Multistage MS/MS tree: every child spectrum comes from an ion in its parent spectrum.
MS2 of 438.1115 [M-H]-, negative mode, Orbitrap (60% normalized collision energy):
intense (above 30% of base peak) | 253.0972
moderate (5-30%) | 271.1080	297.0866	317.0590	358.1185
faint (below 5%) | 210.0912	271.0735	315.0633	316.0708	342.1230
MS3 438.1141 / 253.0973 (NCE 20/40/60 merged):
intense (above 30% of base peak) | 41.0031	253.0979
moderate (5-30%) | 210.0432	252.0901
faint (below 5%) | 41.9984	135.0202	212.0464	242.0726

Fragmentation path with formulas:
C22H20N3O5S-, minus C7H7NO3S gives C15H13N2O2-
So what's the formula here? C22H21N3O5S
Candidate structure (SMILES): CCCN1C(=O)c2cc(S(=O)(=O)Nc3ccccc3OC)ccc2Oc2cccnc21
Assigned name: N-(2-methoxyphenyl)-10-oxo-11-propyl-10,11-dihydropyrido[3,2-b][1,4]benzoxazepine-8-sulfonamide
